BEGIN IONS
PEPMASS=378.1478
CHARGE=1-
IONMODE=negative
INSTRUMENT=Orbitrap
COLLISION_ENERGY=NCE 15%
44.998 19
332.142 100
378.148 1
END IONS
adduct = [M+HCOO]-
neutral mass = 333.1489
candidate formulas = C19H24ClNO2 (+0.1 ppm), C17H20FN3O3 (+2.2 ppm), C15H25FNO4P (-2.8 ppm); 24 CHNOPSFCl formulas within 5 ppm
formula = C17H20FN3O3
smiles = c1cc(CC(=O)NCC2CC(c3nc(C)no3)CC2O)ccc1F
